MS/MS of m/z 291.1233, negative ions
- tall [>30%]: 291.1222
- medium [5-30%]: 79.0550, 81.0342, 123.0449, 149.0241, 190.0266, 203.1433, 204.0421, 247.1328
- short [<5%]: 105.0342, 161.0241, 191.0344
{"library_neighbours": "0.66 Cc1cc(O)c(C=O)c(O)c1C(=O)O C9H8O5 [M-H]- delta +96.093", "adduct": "[M-H]-", "neutral_mass": "292.1311", "candidate_formulas": "C11H21ClN4O3 (+1.2 ppm), C16H20O5 (-1.7 ppm), C10H21N4O4P (+1.8 ppm), C9H17FN6O4 (+3.6 ppm), C7H19F3N6OS (+4.3 ppm); 12 CHNOPSFCl formulas within 5 ppm", "formula": "C16H20O5", "precursor_ion": "C16H19O5-", "fragments": "247.1328 C15H19O3-", "class": "Phenylpropanoids and polyketides > Macrolides and analogues", "name": "Curvularin", "smiles": "CC1CCCCCC(=O)c2c(O)cc(O)cc2CC(=O)O1", "reported_from": "Penicillium sumatraense, Penicillium gilmanii, Penicillium citreonigrum, Alternaria macrospora and 1 more", "instrument": "Orbitrap ID-X", "collision_energy": "stepped or merged NCE 20/45/60"}
